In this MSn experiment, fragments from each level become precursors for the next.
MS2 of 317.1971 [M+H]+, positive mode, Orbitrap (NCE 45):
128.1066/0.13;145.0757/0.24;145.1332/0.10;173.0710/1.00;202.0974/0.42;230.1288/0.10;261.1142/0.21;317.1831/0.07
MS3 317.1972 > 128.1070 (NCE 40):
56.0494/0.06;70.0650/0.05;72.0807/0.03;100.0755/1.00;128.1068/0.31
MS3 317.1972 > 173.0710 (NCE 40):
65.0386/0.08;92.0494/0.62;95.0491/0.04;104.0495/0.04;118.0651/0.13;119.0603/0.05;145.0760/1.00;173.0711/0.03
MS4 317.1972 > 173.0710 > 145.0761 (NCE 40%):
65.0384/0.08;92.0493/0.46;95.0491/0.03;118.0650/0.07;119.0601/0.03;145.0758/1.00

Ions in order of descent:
C17H25N4O2+ -(C10H11N3O)-> C7H14NO+
C17H25N4O2+ -(C7H16N2O)-> C10H9N2O+ -(CO)-> C9H9N2+
{"formula": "C17H24N4O2", "smiles": "Cc1nc2ccccc2n1CC(=O)NCCCN1CCOCC1"}
